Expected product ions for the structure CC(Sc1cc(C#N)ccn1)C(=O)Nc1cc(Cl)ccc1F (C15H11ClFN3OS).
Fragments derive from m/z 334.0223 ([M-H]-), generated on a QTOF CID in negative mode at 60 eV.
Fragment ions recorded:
160.9627 32
135.0022 999
119.0242 56
107.9902 95
91.0289 25
CCS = 185.7
